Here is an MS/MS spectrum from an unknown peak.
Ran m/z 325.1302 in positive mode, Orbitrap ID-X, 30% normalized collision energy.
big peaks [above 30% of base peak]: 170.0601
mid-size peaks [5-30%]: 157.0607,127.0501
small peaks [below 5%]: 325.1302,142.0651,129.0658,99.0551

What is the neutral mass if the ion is [M+H]+? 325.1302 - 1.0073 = 324.1229 Da.
Against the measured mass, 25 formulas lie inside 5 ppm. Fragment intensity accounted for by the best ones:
C14H17FN4O4 -1.4 ppm, 100%
C17H16N4O3 +2.1 ppm, 100%
C14H23ClF2N2S -2.9 ppm, 92%
C15H21N2O4P -3.0 ppm, 100%
Result: C17H16N4O3 (+2.1 ppm, RDBE 12). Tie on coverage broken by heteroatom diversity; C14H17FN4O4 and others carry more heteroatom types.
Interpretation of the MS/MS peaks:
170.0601 C11H8NO+, loss of C6H9N3O2
142.0651 C10H8N+, loss of C7H9N3O3
127.0501 C5H7N2O2+, loss of C12H10N2O
Each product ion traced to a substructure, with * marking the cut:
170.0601 *C(=O)c1ccc(-n2cccc2)cc1
142.0651 *c1ccc(-n2cccc2)cc1
So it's O=C(c1ccc(-n2cccc2)cc1)N1CC(N2C(=O)CNC2=O)C1, which fits C17H16N4O3.
